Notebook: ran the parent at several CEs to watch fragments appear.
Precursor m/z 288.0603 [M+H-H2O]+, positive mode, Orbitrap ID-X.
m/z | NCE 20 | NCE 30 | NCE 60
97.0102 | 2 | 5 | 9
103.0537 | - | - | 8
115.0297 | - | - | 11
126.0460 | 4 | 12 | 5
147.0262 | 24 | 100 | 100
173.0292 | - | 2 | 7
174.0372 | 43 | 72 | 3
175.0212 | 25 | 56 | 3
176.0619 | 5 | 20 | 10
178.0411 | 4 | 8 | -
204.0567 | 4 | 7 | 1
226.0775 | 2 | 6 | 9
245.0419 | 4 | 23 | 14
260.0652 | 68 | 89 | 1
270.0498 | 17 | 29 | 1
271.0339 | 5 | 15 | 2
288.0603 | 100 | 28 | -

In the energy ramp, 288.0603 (C14H11FN3OS+) starts as the base peak and 147.0262 (C9H7S+) ends as it.
Fragments	271.0339 C14H8FN2OS+; 270.0498 C14H9FN3S+; 260.0652 C13H11FN3S+; 176.0619 C9H7FN3+; 175.0212 C10H7OS+; 174.0372 C10H8NS+; 147.0262 C9H7S+; 126.0460 C5H5FN3+
Formula	C14H12FN3O2S
Smiles	OC(CNc1ncc(F)cn1)(c1ccoc1)c1cccs1
